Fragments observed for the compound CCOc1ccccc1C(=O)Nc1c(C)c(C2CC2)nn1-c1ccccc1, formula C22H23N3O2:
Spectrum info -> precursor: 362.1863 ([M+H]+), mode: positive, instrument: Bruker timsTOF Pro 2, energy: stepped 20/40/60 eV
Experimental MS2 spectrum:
strong (>30%): 362.187 [C22H24N3O2+] 121.066 [C8H9O+] 121.029 [C7H5O2+]
medium (5-30%): 149.061 [C9H9O2+] 131.050 [C9H7O+] 103.055 [C8H7+] 93.071 [C7H9+] 93.034 [C6H5O+] 77.039 [C6H5+]
weak (<5%): 215.118 91.055 [C7H7+] 65.039 [C5H5+]
CCS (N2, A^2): 189.8
